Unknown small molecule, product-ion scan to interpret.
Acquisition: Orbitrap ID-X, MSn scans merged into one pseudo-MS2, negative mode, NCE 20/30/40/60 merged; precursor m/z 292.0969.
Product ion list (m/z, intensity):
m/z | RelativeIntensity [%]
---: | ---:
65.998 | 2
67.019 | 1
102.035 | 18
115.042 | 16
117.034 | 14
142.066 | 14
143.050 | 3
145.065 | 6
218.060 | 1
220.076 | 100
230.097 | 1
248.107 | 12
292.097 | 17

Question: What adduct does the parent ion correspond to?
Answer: [M-H]-
Question: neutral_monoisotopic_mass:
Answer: 293.1052
Question: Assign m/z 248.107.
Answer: C17H14NO-
Question: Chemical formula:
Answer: C18H15NO3
Question: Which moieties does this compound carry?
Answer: carboxylic acid, benzene ring
Question: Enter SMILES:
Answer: O=C(O)CCc1nc(-c2ccccc2)c(-c2ccccc2)o1
Question: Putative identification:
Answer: oxaprozin
